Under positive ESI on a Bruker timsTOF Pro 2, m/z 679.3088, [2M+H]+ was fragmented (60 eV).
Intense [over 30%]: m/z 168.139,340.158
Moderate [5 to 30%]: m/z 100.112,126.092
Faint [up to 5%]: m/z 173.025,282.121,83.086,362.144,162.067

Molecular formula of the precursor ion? C34H51N2O8S2+. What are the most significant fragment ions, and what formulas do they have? 340.158 C17H26NO4S+, 168.139 C10H18NO+, 126.092 C7H12NO+, 100.112 C6H14N+. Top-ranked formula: C17H25NO4S. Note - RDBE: 6. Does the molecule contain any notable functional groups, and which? amide; sulfone; benzene ring; piperidine. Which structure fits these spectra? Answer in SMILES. CC1CCN(C(=O)CCCOc2ccc(S(C)(=O)=O)cc2)CC1.
